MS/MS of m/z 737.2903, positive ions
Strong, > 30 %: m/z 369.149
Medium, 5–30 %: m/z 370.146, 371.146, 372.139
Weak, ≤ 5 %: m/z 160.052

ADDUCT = [2M+H]+
NEUTRAL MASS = 368.1404
FORMULA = C20H21ClN4O
PRECURSOR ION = C40H43Cl2N8O2+
GROUPS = amide; benzene ring; piperidine; aryl chloride
SMILES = Cn1nnc2ccc(C(=O)N3CCC(C)(c4cccc(Cl)c4)CC3)cc21
INSTRUMENT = Bruker timsTOF Pro 2
COLLISION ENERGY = 60 eV
CCS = 282.7
